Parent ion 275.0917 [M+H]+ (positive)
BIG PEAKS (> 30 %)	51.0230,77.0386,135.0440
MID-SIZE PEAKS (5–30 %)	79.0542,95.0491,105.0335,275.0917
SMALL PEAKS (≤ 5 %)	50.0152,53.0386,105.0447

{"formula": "C15H14O5", "class": "Phenylpropanoids and polyketides / Kavalactones", "groups": "methoxy; benzene ring", "smiles": "COc1cc(CCc2ccc3c(c2)OCO3)oc(=O)c1", "name": "6-[2-(1,3-benzodioxol-5-yl)ethyl]-4-methoxypyran-2-one", "reported_from": "Polygala sellowiana, Polygala sabulosa, Piper sanctum and others", "instrument": "Orbitrap ID-X, MSn scans merged into one pseudo-MS2", "collision_energy": "NCE 20/30/40/60 merged"}
